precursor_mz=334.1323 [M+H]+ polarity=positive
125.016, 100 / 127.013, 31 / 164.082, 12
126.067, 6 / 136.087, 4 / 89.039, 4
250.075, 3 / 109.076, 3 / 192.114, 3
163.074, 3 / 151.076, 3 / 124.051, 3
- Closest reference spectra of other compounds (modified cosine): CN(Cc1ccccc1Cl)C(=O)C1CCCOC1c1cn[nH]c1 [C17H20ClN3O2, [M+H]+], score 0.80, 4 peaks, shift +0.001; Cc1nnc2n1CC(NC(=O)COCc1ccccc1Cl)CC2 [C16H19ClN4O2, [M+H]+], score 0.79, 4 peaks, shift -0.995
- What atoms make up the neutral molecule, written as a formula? C17H20ClN3O2
- Peak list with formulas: 164.082 C8H10N3O+, 126.067 C5H8N3O+, 125.016 C7H6Cl+
- Precursor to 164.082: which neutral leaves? C9H11ClO
- Structure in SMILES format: CN(CC1(CO)CC1)c1cncc(OCc2cccc(Cl)c2)n1
- Instrument: Bruker timsTOF Pro 2
- Energy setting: 40 eV
- Collision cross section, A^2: 180.7
